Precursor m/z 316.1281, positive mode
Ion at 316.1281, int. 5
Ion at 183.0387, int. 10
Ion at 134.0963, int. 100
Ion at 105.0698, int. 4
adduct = [M+H]+
candidate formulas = C11H18ClN7O2 (-0.7 ppm), C17H18FN3S (+0.9 ppm), C9H14FN9O3 (+1.5 ppm); 20 CHNOPSFCl formulas within 5 ppm
formula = C17H18FN3S
groups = tertiary amine, aniline nitrogen, benzene ring, aryl fluoride
smiles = Fc1ccc(N2CN(CCc3ccccc3)CNC2=S)cc1
name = 1-(4-fluorophenyl)-5-(2-phenylethyl)-1,3,5-triazinane-2-thione
instrument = Orbitrap ID-X
collision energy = NCE 15
